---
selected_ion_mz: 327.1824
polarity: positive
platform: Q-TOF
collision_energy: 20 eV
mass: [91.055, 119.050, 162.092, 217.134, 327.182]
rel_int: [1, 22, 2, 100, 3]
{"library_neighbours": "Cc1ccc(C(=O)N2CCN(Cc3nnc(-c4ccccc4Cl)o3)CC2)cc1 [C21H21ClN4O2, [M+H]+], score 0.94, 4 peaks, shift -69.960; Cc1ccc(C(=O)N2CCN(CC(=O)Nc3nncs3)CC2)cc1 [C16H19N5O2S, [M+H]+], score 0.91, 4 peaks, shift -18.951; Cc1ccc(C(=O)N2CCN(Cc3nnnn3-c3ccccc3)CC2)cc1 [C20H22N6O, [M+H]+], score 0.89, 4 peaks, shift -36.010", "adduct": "[M+H]+", "neutral_mass": "326.1743", "formula": "C18H22N4O2", "fragments": "217.134 C13H17N2O+, 119.050 C8H7O+", "rdbe": "10", "groups": "amide, tertiary amine, benzene ring, piperazine", "smiles": "Cc1ccc(C(=O)N2CCN(Cc3nc(C4CC4)no3)CC2)cc1"}
